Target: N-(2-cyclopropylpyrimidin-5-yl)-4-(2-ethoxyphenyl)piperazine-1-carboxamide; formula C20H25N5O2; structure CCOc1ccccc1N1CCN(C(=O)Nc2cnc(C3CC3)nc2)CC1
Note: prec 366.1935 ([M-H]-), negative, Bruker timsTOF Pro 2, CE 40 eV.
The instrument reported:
177.1040[100] C10H13N2O-, 108.0461[91] C6H6NO-, 134.0725[54] C7H8N3-, 107.0379[14] C4H3N4-, 120.0459[7] C7H6NO-, 215.0951[3] C11H11N4O-, 203.0931[3] C10H11N4O-, 160.0511[2] C8H6N3O-, 366.1914[2] C20H24N5O2-
CCS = 203.0
